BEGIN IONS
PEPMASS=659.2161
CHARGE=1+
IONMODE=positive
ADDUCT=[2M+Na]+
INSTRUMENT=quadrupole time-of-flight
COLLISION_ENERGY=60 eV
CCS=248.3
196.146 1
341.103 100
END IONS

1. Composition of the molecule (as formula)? C15H15FN4O3
